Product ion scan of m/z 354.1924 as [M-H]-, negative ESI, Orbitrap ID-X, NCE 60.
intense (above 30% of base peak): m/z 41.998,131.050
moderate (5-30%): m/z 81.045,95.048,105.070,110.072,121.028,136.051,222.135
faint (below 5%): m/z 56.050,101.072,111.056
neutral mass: 355.2008
precursor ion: C19H24N5O2-
formula: C19H25N5O2
rdbe: 10
smiles: Cc1ccc(CC(=O)N2CCN(C(=O)Nc3cc(C)nn3C)CC2)cc1
